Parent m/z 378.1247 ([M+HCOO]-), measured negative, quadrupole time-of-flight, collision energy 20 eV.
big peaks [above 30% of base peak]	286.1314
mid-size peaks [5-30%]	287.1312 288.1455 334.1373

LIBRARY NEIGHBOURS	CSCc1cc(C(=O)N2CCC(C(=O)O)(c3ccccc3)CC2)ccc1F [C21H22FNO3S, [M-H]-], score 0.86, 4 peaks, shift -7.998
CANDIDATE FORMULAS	C11H22ClF2N3O4 (-0.6 ppm), C10H22F3N5S2 (-1.1 ppm), C15H19N5O2S (+1.7 ppm), C13H24N3O3PS (-3.3 ppm), C15H16FN5O3 (+8.3 ppm); 56 CHNOPSFCl formulas within 10 ppm
FORMULA	C15H19N5O2S
SMILES	C1SCC(C(=O)NC(C)(C)C)N1C(=O)c1cn2cccnc2n1
NAME	N-tert-butyl-3-{imidazo[1,2-a]pyrimidine-2-carbonyl}-1,3-thiazolidine-4-carboxamide
